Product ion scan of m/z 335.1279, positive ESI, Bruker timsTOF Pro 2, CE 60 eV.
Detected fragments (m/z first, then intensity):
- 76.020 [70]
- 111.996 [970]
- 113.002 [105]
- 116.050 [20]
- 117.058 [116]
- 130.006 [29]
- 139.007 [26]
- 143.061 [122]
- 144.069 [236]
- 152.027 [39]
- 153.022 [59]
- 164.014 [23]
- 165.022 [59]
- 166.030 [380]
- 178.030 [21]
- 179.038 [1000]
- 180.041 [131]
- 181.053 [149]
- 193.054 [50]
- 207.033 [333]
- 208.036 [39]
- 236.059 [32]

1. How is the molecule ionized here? [M+H]+
2. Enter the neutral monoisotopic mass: 334.1197
3. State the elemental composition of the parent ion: C16H20ClN4O2+
4. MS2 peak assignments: 207.033 C10H8ClN2O+, 181.053 C9H10ClN2+, 179.038 C9H8ClN2+, 144.069 C9H8N2+, 143.061 C9H7N2+
5. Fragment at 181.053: C9H10ClN2+
6. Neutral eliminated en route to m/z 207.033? C6H12N2O
7. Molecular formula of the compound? C16H19ClN4O2
8. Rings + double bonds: 9
9. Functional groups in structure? amide, lactam, pyridine, imidazole, aryl chloride
10. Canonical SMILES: C(C)c1nc2ccc(Cl)cn2c1C(=O)NCC1CCCC(=O)N1
